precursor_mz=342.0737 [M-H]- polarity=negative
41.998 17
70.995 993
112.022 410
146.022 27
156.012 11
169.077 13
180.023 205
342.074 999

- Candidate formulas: C22H11F2NO (+0.3 ppm), C14H13ClF3N5 (-0.5 ppm), C17H17N3OS2 (-1.0 ppm), C16H13N3O6 (+1.6 ppm), C11H14ClF4N5O (-3.9 ppm); 43 CHNOPSFCl formulas within 5 ppm
- Identify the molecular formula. C17H17N3OS2
- What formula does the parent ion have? C17H16N3OS2-
- Any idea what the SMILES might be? Cc1ccc(-c2nc(NC(=O)c3sc(C)nc3C)sc2C)cc1
- Which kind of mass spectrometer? Orbitrap ID-X
- Collision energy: merged NCE 20/45/60
